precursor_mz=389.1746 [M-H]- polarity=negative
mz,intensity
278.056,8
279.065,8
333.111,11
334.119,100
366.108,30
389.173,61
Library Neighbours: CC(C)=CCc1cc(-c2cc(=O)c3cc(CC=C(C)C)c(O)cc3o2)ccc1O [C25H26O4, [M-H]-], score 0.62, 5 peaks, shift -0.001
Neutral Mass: 390.1831
Candidate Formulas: C20H26F4O3 (+0.2 ppm), C15H32F2N2O3S2 (-0.9 ppm), C11H29ClFN8O2P (-1.3 ppm), C25H26O4 (-3.2 ppm); 51 CHNOPSFCl formulas within 5 ppm
Formula: C25H26O4
Fragments: 334.119 C21H18O4-; 333.111 C21H17O4-; 279.065 C17H11O4-; 278.056 C17H10O4-
Neutral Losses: C4H8 (butene) to 333.111
Class: Phenylpropanoids and polyketides > Isoflavonoids > Isoflav-2-enes
Np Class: Shikimates and Phenylpropanoids > Isoflavonoids
Name: Erysubin f
Smiles: CC(C)=CCc1cc(-c2coc3c(CC=C(C)C)c(O)ccc3c2=O)ccc1O
Main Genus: Erythrina
Instrument: Orbitrap ID-X
Collision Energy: 45% (normalized)
